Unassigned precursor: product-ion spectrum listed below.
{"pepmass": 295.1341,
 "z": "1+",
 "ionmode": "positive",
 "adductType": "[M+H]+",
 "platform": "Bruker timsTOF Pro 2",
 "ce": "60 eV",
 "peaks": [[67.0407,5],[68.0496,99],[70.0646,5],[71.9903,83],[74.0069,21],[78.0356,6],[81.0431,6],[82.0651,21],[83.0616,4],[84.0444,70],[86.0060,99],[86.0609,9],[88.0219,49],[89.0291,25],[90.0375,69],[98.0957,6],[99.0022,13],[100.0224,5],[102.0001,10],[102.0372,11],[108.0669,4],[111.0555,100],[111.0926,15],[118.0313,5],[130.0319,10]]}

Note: [M+H]+ assumed; M = 295.1341 - 1.0073 = 294.1268 Da.
Against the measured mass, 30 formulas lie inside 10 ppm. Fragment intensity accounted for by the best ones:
C12H18N6OS +1.8 ppm, 98%
C9H19FN6O2S -2.0 ppm, 98%
C10H23N4O2PS -3.8 ppm, 98%
C9H22N6OS2 -9.6 ppm, 97%
Rather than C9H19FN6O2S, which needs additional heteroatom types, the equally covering C12H18N6OS is selected (+1.8 ppm, RDBE 7).
Here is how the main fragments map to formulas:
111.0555 C5H7N2O+, loss of C7H12N4S
90.0375 C3H8NS+, loss of C9H11N5O
86.0060 C3H4NS+, loss of C9H15N5O
84.0444 C4H6NO+, loss of C8H13N5S
68.0496 C4H6N+, loss of C8H13N5OS
Here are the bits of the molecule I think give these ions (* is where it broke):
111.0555 *C(=O)N(*)CC(C)C#N
68.0496 *CC(C)C#N
Structure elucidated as CCN(CC(C)C#N)C(=O)CSc1nnnn1C1CC1; its formula is C12H18N6OS.
